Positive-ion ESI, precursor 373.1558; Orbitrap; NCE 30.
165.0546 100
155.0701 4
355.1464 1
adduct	[M+H]+
formula	C20H21FN2O4
fragments	165.0546 C9H9O3+
smiles	COc1cc(OC)cc(C(=O)NCC2CC(=O)N(c3ccc(F)cc3)C2)c1
